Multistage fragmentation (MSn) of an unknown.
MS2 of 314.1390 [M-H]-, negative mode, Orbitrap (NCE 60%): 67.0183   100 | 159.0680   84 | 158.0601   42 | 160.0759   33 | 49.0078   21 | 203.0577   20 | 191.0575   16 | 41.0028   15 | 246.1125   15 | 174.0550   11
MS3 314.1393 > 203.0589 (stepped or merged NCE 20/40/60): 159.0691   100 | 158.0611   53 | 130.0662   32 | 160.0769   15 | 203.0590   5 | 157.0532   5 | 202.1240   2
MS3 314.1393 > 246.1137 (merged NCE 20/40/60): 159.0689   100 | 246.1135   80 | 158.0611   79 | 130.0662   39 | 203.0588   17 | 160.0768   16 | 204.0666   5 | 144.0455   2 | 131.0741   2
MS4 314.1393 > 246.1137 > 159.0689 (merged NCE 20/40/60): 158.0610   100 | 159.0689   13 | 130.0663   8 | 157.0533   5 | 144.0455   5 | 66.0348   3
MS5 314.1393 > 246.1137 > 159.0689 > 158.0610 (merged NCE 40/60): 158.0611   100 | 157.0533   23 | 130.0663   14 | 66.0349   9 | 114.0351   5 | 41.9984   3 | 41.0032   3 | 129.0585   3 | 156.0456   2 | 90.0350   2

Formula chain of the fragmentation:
C18H20NO4- -(C7H11O)-> C11H9NO3-
C18H20NO4- -(C4H4O)-> C14H16NO3- -(C4H7O2)-> C10H9NO- -(H)-> C10H8NO-
FORMULA	C18H21NO4
SMILES	CC1=C(C(=O)OC(C)C)C(c2ccco2)C2=C(CCCC2=O)N1
